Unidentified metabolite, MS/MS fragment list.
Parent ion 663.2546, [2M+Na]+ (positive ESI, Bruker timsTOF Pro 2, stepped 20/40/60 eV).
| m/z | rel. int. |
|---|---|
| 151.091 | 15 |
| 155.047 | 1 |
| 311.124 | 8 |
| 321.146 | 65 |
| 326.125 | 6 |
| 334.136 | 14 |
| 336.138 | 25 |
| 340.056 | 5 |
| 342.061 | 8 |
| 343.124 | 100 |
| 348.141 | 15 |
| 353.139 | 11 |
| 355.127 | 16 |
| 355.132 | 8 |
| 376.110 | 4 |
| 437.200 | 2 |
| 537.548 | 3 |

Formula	C17H18F2N2O2
Smiles	c1(C2CC2)cc[nH]c1C(=O)NC(COC)c1ccc(F)c(F)c1
Name	3-cyclopropyl-N-[1-(3,4-difluorophenyl)-2-methoxyethyl]-1H-pyrrole-2-carboxamide
